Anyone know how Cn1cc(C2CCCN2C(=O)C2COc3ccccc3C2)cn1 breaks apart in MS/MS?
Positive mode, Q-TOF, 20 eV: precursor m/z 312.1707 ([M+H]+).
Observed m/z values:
TALL: 312.1715 [C18H22N3O2+], 135.0924 [C8H11N2+]
MEDIUM: 230.1193 [C14H16NO2+], 152.1190 [C8H14N3+], 133.0653 [C9H9O+], 70.0654 [C4H8N+]
SHORT: 161.0605 [C10H9O2+], 123.0920 [C7H11N2+]
CCS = 172.7
